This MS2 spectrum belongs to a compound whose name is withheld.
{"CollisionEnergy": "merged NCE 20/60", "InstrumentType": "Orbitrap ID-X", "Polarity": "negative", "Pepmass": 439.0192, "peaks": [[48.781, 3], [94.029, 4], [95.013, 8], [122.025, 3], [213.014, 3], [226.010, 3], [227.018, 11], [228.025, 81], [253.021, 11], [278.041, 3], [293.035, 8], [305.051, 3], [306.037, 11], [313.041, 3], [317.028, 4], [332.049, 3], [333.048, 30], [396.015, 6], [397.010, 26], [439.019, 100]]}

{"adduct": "[M-H]-", "formula": "C16H10F6N2O4S", "smiles": "O=C1COc2ccc(S(=O)(=O)Nc3cc(C(F)(F)F)cc(C(F)(F)F)c3)cc2N1"}
